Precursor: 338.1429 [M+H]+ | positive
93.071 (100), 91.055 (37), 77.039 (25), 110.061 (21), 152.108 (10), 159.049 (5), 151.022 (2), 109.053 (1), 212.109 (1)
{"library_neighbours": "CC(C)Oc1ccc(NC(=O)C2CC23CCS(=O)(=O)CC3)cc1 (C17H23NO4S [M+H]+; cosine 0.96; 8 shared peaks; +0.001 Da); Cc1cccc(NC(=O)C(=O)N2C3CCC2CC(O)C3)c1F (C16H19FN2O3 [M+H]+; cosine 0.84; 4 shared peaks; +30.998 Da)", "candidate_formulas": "C17H23NO4S (+2.5 ppm), C13H22F2N3O3P (-3.1 ppm), C15H20FN5OS (-4.9 ppm), C14H21F2NO6 (+5.7 ppm); 50 CHNOPSFCl formulas within 10 ppm", "formula": "C17H23NO4S", "rdbe": "7", "smiles": "CCCOc1ccccc1NC(=O)C1CC12CCS(=O)(=O)CC2", "instrument": "Bruker timsTOF Pro 2", "collision_energy": "40 eV", "ccs": "178.4"}
